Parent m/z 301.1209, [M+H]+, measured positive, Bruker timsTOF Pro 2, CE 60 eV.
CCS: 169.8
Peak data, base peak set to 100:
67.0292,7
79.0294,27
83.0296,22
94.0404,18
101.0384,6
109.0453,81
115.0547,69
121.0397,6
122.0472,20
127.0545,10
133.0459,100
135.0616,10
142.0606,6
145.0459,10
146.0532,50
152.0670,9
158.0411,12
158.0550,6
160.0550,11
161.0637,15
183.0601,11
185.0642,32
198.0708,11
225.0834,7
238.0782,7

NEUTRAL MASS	300.1135
PRECURSOR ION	C14H14FN6O+
FRAGMENTS	161.0637 C10H8FN+; 160.0550 C10H7FN+; 146.0532 C10H7F+; 135.0616 C9H8F+; 133.0459 C9H6F+; 127.0545 C10H7+; 115.0547 C9H7+; 109.0453 C7H6F+
FORMULA	C14H13FN6O
RDBE	11
GROUPS	alcohol, aniline nitrogen, benzene ring, pyrrolidine, aryl fluoride
NAME	5-(4-fluorophenyl)-1-{[1,2,3,4]tetrazolo[1,5-b]pyridazin-6-yl}pyrrolidin-3-ol
SMILES	OC1CC(c2ccc(F)cc2)N(c2ccc3nnnn3n2)C1
